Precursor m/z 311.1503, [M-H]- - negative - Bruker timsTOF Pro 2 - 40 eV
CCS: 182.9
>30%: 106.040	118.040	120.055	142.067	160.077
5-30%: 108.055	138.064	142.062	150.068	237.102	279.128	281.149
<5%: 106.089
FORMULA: C17H20N4O2
SMILES: COC1CC(c2ncn[nH]2)N(C(=O)c2ccc3c(c2)CCC3)C1
